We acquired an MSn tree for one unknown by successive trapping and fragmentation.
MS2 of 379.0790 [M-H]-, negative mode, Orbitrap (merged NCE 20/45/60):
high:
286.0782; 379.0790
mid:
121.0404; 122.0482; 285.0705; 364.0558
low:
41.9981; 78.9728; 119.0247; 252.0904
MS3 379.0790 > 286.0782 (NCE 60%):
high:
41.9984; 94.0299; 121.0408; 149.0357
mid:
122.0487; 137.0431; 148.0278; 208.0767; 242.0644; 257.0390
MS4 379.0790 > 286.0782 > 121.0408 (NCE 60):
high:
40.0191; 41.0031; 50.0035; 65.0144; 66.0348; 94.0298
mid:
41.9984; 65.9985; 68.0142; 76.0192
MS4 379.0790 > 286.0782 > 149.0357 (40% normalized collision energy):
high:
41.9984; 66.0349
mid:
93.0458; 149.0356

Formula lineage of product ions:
C17H19N2O4S2- -(C2H5O2S)-> C15H14N2O2S-
Q: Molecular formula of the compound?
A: C17H20N2O4S2
Q: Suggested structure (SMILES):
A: COc1ccc(NC(=O)c2csc3c2CCCC3)cc1NS(C)(=O)=O
